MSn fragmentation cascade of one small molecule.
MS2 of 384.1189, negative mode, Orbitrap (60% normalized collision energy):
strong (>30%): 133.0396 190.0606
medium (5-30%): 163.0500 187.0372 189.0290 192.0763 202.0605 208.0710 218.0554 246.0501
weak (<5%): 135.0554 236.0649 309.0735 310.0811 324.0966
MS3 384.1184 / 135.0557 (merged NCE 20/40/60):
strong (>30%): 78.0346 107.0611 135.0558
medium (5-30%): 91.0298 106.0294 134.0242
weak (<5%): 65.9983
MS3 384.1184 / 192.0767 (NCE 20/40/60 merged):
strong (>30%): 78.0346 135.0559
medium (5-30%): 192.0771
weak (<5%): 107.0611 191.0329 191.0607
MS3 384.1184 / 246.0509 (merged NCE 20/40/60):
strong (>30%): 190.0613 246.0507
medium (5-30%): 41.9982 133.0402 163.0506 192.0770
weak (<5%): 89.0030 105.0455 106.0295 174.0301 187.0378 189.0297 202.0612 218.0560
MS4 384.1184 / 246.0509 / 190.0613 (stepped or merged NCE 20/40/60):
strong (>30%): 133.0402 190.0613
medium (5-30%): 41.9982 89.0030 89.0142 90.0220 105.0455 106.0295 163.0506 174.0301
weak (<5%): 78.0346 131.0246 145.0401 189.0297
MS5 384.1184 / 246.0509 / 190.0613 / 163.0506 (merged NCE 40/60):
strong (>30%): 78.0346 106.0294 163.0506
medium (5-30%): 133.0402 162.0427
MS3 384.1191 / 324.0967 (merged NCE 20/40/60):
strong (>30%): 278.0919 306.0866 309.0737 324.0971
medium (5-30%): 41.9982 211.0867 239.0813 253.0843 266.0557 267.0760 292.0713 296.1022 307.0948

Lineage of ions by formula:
C19H18N3O6-, minus C12H11NO5 gives C7H7N2O-
C19H18N3O6-, minus C10H8O4 gives C9H10N3O2-
C19H18N3O6-, minus C8H10O2 gives C11H8N3O4-, minus C2O2 gives C9H8N3O2-, minus CHN gives C8H7N2O2-
C19H18N3O6-, minus C2H4O2 gives C17H14N3O4-
Q: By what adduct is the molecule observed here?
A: [M-H]-
Q: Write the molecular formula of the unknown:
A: C19H19N3O6
Q: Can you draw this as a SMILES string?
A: COc1cccc(C2C3=C(COC3=O)Nc3c2c(=O)n(C)c(=O)n3C)c1OC
